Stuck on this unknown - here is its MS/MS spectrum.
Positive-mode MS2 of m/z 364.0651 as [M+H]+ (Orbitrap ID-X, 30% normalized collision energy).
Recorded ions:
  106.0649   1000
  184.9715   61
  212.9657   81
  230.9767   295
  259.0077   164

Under [M+H]+, neutral M equals 364.0651 - 1.0073 = 363.0578 Da.
The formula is C16H18BrN3O2 (-1.1 ppm, RDBE 9).
The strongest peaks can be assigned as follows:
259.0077 C9H12BrN2O2+, loss of C7H7N
230.9767 C7H8BrN2O2+, loss of C9H11N
212.9657 C7H6BrN2O+, loss of C9H13NO
184.9715 C6H6BrN2+, loss of C10H13NO2
106.0649 C7H8N+, loss of C9H11BrN2O2
Annotated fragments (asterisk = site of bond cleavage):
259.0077 *N(C)c1ccc(Br)c(C(=O)OCC)n1
230.9767 *OC(=O)c1nc(N(*)C)ccc1Br
212.9657 *C(=O)c1nc(N(*)C)ccc1Br
184.9715 *c1nc(N(*)C)ccc1Br
Output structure CCOC(=O)c1nc(N(C)CCc2ccccn2)ccc1Br, formula C16H18BrN3O2.
